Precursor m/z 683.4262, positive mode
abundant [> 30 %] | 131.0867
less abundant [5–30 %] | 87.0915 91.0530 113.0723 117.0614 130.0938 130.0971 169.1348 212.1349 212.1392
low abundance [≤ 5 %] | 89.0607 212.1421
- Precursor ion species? [2M+H]+
- Neutral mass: 341.2103
- State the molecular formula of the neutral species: C20H27N3O2
- Major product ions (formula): 212.1392 C10H18N3O2+, 169.1348 C9H17N2O+, 131.0867 C10H11+, 130.0971 C5H12N3O+, 113.0723 C5H9N2O+, 91.0530 C7H7+, 87.0915 C4H11N2+
- What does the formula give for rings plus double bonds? 9
- Substructures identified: amide, urea, benzene ring, piperazine
- Elucidated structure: CC1Cc2ccccc2C1NC(=O)N1CCN(C(=O)C2CCC2)CC1
- Instrument: Bruker timsTOF Pro 2
- Energy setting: 60 eV
- Collision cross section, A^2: 267.9
